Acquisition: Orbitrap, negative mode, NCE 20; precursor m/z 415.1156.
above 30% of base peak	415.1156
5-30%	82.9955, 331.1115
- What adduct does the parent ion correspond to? [M-H]-
- What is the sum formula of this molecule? C21H24N2O3S2
- What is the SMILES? O=C(NC1CC2CC1CN2S(=O)(=O)c1ccc2c(c1)CCCC2)c1cccs1
